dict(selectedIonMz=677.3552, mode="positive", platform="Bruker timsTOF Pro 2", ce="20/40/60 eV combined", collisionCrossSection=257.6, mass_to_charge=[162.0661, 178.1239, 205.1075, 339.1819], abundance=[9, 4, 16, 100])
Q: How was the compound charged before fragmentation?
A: [2M+H]+
Q: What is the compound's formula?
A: C19H22N4O2
Q: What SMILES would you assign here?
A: CCN(C(=O)c1cnc2[nH]c(C)nc2c1)C(C)c1cccc(OC)c1
